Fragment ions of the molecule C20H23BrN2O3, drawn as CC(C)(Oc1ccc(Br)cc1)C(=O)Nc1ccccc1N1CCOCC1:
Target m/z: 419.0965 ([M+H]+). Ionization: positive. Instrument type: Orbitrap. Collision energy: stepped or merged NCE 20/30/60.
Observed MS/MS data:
119.0603	331
145.0759	171
147.0915	122
163.0865	341
177.1022	143
178.1100	179
205.1334	169
219.1492	383
230.1414	147
247.1440	252
248.1518	611
419.0963	999
